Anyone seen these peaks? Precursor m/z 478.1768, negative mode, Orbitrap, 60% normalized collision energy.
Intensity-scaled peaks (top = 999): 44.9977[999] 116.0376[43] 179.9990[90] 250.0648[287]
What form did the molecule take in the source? [M+HCOO]-
Provide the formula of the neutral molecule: C20H27N5O4S
What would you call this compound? 1-{3-[5-(PYRROLIDINE-1-SULFONYL)-1H-1,3-BENZODIAZOL-1-YL]PROPANOYL}PIPERIDINE-4-CARBOXAMIDE
Canonical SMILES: NC(=O)C1CCN(C(=O)CCn2cnc3cc(S(=O)(=O)N4CCCC4)ccc32)CC1
